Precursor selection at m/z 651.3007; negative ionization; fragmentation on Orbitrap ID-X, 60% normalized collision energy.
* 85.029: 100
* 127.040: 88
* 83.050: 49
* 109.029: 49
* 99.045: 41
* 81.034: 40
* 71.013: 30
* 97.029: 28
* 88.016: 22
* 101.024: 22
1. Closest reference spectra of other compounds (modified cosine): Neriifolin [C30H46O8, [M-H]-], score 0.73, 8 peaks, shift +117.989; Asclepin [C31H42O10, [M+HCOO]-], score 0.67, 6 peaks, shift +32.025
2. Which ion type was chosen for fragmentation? [M+HCOO]-
3. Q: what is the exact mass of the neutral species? 606.3040
4. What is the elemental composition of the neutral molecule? C32H46O11
5. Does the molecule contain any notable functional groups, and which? ester; lactone; alcohol; methoxy; steroid-type tetracycle
6. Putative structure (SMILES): COC1C(O)C(C)OC(OC2C=C3C(OC(C)=O)CC4(O)C(CCC5(C)C(C6=CC(=O)OC6)CCC54O)C3(C)CC2)C1O
